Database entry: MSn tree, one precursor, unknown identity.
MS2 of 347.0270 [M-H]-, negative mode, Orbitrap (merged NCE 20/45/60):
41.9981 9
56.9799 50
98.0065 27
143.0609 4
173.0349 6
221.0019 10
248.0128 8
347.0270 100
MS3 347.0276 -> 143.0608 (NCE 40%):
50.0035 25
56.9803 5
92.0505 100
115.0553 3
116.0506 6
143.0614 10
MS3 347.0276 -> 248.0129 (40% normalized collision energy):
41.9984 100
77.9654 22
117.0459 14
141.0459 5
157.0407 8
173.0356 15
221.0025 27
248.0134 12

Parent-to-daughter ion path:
C14H11N4O3S2- -(C4H5NS)-> C10H6N3O3S-
formula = C14H12N4O3S2
smiles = c1(-n2cc(S(=O)(=O)NC(=O)c3cnc(C)s3)cn2)ccccc1
